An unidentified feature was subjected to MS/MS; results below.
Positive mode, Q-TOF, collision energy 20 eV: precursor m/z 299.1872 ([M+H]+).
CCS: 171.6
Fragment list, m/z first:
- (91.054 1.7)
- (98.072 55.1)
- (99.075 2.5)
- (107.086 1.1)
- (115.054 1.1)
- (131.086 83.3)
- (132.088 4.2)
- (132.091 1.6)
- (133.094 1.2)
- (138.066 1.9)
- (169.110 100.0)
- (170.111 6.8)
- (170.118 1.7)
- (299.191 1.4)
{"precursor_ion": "C17H23N4O+", "formula": "C17H22N4O", "groups": "amide; secondary amine; benzene ring; pyrazole", "smiles": "CNCC(=O)Nc1c(C)cnn1C1CCCc2ccccc21"}
